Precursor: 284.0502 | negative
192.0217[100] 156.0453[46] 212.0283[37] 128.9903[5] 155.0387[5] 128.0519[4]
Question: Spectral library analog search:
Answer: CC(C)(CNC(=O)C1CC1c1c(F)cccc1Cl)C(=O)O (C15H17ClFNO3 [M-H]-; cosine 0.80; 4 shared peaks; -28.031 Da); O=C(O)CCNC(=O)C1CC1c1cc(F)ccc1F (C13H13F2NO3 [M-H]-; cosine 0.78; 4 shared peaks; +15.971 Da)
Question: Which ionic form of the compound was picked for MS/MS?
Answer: [M-H]-
Question: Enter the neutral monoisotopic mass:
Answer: 285.0568
Question: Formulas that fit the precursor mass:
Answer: C8H10F3N3O5 (+0.8 ppm), C9H14F3N3S2 (-2.3 ppm), C13H13ClFNO3 (+2.4 ppm), C19H8FNO (-5.3 ppm), C6H10ClF2N7O2 (+7.8 ppm); 42 CHNOPSFCl formulas within 10 ppm
Question: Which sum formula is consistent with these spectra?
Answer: C13H13ClFNO3
Question: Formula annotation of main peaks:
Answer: 212.0283 C10H8ClFNO-; 192.0217 C10H7ClNO-; 156.0453 C10H6NO-; 128.9903 C6H3ClF-
Question: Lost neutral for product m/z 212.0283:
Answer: C3H4O2
Question: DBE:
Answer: 7
Question: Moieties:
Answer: carboxylic acid, amide, benzene ring, aryl fluoride, aryl chloride
Question: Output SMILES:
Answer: O=C(O)CCNC(=O)C1CC1c1c(F)cccc1Cl
Question: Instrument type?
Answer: Bruker timsTOF Pro 2
Question: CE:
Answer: 40 eV
Question: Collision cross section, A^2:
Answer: 227.8
